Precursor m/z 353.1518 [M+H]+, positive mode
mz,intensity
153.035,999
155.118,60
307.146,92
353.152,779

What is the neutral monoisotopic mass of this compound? 352.1435
Assigned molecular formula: C17H21FN2O5
Which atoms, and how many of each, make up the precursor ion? C17H22FN2O5+
Label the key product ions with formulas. 307.146 C16H20FN2O3+, 155.118 C8H15N2O+, 153.035 C8H6FO2+
Proposed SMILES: c1ccc(F)c(C(=O)N2CCN(C3(C(=O)O)CCOC3)CC2)c1OC
Instrument: Bruker timsTOF Pro 2
Energy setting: 20 eV
CCS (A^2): 181.6
